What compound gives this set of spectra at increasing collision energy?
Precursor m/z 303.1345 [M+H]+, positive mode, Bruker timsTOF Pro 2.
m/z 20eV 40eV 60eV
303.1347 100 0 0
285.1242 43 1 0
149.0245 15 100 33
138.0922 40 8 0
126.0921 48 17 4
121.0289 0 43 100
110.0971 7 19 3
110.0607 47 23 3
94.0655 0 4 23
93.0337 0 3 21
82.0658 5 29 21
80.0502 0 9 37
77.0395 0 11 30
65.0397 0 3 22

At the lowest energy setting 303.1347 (C16H19N2O4+) is the base peak; at the highest, 121.0289 (C7H5O2+) is.
Q: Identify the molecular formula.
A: C16H18N2O4
Q: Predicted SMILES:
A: c1(C(=O)NCc2c(CC)noc2CC)cccc(C(=O)O)c1
Q: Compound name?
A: 3-{[(3,5-diethyl-1,2-oxazol-4-yl)methyl]carbamoyl}benzoic acid
